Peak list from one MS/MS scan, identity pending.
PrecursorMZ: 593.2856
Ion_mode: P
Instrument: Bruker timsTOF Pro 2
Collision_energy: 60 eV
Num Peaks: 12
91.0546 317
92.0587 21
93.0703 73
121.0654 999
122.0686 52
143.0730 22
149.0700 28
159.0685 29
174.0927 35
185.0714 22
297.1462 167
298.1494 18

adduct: [2M+H]+
formula: C15H16N6O
smiles: COc1ccccc1CN(c1ccc2nnnn2n1)C1CC1
name: N-cyclopropyl-N-[(2-methoxyphenyl)methyl]-[1,2,3,4]tetrazolo[1,5-b]pyridazin-6-amine
